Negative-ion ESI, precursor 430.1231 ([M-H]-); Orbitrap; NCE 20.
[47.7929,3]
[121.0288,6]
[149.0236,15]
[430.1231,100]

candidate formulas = C24H21N3O3S (0.0 ppm), C11H20F3N9O4S (-1.7 ppm), C11H26ClF3N5O5P (-2.0 ppm), C25H22NO4P (+4.0 ppm), C16H25F4N3O2S2 (-4.8 ppm); 108 CHNOPSFCl formulas within 5 ppm
formula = C24H21N3O3S
smiles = N#Cc1c(NC(=O)C2COc3ccccc3O2)sc2c1CCN(Cc1ccccc1)C2
